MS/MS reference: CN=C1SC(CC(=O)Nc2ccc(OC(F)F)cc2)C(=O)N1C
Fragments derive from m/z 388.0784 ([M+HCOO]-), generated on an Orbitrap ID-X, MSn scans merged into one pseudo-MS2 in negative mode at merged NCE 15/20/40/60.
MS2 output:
103.0333 / 1.00 (C3H7N2S-)
342.0722 / 0.74 (C14H14F2N3O3S-)
272.0191 / 0.35
158.0417 / 0.09
84.0448 / 0.09 (C4H6NO-)
107.0369 / 0.04
57.9756 / 0.03 (CNS-)
